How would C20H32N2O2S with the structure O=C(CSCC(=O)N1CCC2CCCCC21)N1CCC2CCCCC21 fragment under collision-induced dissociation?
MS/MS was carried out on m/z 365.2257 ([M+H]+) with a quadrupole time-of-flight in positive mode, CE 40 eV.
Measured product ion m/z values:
Strong (>30%)	212.1111 / 240.1058
Medium (5-30%)	109.1014 / 124.1124 / 126.1281 / 132.0117 / 198.0951 / 214.1078
